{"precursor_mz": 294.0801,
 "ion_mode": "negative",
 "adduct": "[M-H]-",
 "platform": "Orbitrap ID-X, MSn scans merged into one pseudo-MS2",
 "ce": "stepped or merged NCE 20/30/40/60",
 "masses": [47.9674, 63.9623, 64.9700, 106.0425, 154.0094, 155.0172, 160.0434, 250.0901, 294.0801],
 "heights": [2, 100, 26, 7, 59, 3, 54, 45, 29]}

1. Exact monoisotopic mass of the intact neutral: 295.0878
2. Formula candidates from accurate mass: C17H14ClN3 (-0.8 ppm), C14H17NO4S (-1.5 ppm), C8H16F3NO7 (-1.7 ppm); 15 CHNOPSFCl formulas within 5 ppm
3. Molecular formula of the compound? C14H17NO4S
4. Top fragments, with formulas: 250.0901 C13H16NO2S-; 160.0434 C6H10NO2S-; 155.0172 C7H7O2S-; 154.0094 C7H6O2S-; 106.0425 C7H6O-; 64.9700 HO2S-; 63.9623 O2S-
5. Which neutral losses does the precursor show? CO2 (carbon dioxide) to 250.0901
6. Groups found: carboxylic acid, sulfonamide, benzene ring, piperidine, pyrrolidine
7. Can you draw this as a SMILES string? Cc1ccc(S(=O)(=O)N2CC3CCC2C3)cc1C(=O)O
